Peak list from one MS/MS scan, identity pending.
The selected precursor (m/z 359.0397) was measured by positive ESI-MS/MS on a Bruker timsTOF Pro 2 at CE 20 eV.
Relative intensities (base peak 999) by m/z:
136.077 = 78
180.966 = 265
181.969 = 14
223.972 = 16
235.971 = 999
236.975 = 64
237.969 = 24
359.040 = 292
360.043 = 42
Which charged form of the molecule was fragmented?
[M+H]+
What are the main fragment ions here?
235.971 C10H7BrNO+, 136.077 C8H10NO+
What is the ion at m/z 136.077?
C8H10NO+
So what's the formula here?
C17H15BrN2O2
Determine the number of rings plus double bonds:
11
Give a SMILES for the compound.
c1(NCc2ncc(-c3ccccc3Br)o2)ccccc1OC
